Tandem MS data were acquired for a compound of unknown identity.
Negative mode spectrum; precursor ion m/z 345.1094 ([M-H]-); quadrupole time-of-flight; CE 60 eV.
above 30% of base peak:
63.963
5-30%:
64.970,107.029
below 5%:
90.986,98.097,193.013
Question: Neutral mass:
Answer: 346.1163
Question: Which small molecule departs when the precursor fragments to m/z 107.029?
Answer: C13H12F2O2
Question: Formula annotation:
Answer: C15H20F2N2O3S
Question: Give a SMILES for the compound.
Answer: Cc1cc(F)c(CNC(=O)N2CCS(=O)(=O)CCC2C)c(F)c1
